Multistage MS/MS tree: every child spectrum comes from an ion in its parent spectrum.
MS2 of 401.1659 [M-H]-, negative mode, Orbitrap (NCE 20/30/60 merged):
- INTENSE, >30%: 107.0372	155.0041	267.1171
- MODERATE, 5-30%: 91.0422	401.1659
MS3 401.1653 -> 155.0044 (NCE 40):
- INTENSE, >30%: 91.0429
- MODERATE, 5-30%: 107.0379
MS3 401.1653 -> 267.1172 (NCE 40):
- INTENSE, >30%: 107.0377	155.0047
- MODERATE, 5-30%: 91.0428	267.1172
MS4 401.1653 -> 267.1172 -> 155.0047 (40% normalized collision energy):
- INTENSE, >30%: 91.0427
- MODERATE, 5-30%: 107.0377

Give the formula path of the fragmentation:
C20H25N4O3S- -(C14H20N3O)-> C6H5NO2S-
C20H25N4O3S- -(C7H6N2O)-> C13H19N2O2S- -(C7H14N)-> C6H5NO2S-
FORMULA: C20H26N4O3S
SMILES: CC1CC(C)CN(S(=O)(=O)c2ccc(NC(=O)NCc3cccnc3)cc2)C1
